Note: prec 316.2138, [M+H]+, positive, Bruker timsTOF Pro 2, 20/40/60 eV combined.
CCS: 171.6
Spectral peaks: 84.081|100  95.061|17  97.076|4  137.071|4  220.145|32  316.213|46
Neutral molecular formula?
C17H25N5O
Assigned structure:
CCc1nccn1C1CCCN(C(=O)CCc2cnn(C)c2)C1
